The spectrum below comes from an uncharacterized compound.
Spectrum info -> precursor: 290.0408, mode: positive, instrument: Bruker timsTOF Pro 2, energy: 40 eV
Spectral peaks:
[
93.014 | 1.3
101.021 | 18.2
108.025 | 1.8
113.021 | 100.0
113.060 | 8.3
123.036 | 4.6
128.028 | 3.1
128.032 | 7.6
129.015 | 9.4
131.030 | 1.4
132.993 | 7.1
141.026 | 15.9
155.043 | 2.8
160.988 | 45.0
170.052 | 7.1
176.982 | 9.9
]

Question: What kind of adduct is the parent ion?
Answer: [M+H]+
Question: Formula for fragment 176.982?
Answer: C6H3F2O2S+
Question: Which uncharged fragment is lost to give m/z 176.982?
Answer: C4H7N3O
Question: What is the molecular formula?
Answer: C10H9F2N3O3S
Question: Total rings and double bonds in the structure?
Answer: 7
Question: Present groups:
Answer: sulfonamide; benzene ring; aryl fluoride
Question: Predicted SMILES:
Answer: CCc1nc(NS(=O)(=O)c2cc(F)ccc2F)no1
